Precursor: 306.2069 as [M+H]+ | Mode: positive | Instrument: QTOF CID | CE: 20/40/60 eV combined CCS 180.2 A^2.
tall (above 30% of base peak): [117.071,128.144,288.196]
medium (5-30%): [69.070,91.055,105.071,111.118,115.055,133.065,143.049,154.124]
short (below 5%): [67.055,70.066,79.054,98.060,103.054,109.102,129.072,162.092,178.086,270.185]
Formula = C18H27NO3
Smiles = CC(C)CCC(C)(O)CNC(=O)C1(O)Cc2ccccc2C1
